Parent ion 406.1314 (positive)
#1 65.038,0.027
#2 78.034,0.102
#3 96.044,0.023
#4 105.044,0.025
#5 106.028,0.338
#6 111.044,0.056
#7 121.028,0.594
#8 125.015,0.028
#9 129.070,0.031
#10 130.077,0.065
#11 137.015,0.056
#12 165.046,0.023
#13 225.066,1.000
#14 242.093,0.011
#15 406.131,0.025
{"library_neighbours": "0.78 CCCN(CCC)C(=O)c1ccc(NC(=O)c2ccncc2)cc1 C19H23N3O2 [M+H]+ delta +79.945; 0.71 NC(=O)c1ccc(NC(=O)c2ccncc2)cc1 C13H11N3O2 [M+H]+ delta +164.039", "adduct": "[M+H]+", "formula": "C23H20ClN3O2", "diagnostic_ions": "125.015 = chlorobenzyl", "groups": "amide, benzene ring, pyridine, aryl chloride", "smiles": "O=C(NCC1(c2ccc(Cl)cc2)CC1)c1ccc(NC(=O)c2ccncc2)cc1", "instrument": "Orbitrap ID-X", "collision_energy": "NCE 20/30/60 merged"}
